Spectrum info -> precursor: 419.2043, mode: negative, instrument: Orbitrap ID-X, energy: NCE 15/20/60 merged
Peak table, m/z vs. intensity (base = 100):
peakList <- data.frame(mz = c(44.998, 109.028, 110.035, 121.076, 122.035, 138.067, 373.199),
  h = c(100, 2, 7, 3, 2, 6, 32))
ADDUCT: [M+HCOO]-
NEUTRAL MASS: 374.2066
FORMULA: C18H26N6O3
FRAGMENTS: 373.199 C18H25N6O3-, 138.067 C6H8N3O-, 110.035 C4H4N3O-
SMILES: CCOc1cc(NCC2CC(=O)N(CCOC)C2c2cnn(C)c2)ncn1
